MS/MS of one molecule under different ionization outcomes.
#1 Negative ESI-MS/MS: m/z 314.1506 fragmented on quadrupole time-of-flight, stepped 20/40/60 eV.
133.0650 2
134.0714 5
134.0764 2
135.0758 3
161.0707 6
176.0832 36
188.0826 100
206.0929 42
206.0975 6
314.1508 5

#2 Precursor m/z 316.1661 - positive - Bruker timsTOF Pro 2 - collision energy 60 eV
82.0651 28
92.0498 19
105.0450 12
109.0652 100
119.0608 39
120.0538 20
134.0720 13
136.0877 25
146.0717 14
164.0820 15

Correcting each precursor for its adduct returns 315.1579 from 314.1506 as [M-H]-; 315.1588 from 316.1661 as [M+H]+.
FORMULA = C17H21N3O3
FRAGMENTS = from the [M+H]+ precursor, 136.0877 C7H10N3+; 119.0608 C7H7N2+; 109.0652 C7H9O+; 92.0498 C6H6N+; 82.0651 C5H8N+
SMILES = c1(CNc2cc(-c3ccoc3C)nn2CCO)cc(C)oc1C
